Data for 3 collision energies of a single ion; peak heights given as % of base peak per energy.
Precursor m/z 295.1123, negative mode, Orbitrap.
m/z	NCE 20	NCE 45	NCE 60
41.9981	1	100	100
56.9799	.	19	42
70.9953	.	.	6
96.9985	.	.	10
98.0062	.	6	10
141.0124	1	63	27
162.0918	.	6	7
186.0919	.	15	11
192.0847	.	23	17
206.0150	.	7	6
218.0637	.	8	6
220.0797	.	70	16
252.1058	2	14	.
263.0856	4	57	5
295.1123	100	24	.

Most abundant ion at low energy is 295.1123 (C14H19N2O3S-); at high energy it is 41.9981 (CNO-).
How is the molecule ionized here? [M-H]-. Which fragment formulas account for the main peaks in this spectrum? 263.0856 C13H15N2O2S-; 252.1058 C13H18NO2S-; 220.0797 C12H14NOS-; 192.0847 C11H14NS-; 141.0124 C5H5N2OS-; 96.9985 C4H3NS-; 41.9981 CNO-. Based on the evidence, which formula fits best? C14H20N2O3S. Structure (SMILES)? COC1(C(=O)Nc2csc(C(N)=O)c2)CCCCCC1.
